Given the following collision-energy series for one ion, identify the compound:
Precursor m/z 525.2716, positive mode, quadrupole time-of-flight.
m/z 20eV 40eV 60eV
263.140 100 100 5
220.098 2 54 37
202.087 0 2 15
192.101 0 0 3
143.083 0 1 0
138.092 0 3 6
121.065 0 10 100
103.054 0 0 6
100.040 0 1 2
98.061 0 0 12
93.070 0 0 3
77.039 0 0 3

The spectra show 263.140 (C14H19N2O3+) as the strongest signal at low energy, with 121.065 (C8H9O+) taking its place at high energy.
Identify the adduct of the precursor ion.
[2M+H]+
Formula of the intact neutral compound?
C14H18N2O3
Inferred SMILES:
O=C(NCCc1ccccc1O)C1CC(=O)N(C)C1
Common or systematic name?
N-[2-(2-hydroxyphenyl)ethyl]-1-methyl-5-oxopyrrolidine-3-carboxamide
